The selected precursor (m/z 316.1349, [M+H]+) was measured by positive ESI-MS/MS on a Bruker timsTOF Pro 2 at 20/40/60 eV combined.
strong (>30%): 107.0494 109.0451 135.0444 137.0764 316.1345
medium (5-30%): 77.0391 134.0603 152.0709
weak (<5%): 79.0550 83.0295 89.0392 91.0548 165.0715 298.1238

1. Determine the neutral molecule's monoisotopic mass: 315.1271
2. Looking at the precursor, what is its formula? C18H19FNO3+
3. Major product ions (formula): 137.0764 C9H10F+; 135.0444 C8H7O2+; 109.0451 C7H6F+; 107.0494 C7H7O+; 77.0391 C6H5+
4. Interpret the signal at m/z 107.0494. C7H7O+
5. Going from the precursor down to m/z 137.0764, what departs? C9H9NO3
6. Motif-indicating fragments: 109.0451 = fluorobenzyl; 77.0391 = phenyl
7. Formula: C18H18FNO3
8. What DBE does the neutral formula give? 10
9. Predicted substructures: carboxylic acid, amide, benzene ring, aryl fluoride
10. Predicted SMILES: CC(Cc1cccc(F)c1)C(=O)NCc1ccc(C(=O)O)cc1
